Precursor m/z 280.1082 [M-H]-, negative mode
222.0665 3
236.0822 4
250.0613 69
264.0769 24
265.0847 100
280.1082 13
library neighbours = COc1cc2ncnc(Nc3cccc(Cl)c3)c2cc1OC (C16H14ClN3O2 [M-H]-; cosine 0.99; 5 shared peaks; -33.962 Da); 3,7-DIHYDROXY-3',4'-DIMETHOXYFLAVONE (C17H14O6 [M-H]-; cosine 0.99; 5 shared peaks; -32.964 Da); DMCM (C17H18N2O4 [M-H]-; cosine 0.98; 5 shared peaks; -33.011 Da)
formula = C16H15N3O2
fragments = 265.0847 C15H11N3O2-, 264.0769 C15H10N3O2-, 250.0613 C14H8N3O2-, 236.0822 C14H10N3O-
rdbe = 11
groups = methoxy; aniline nitrogen; benzene ring; pyrimidine
smiles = COc1cc2ncnc(Nc3ccccc3)c2cc1OC
name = 6,7-dimethoxy-N-phenylquinazolin-4-amine
instrument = Orbitrap ID-X
collision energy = NCE 30%
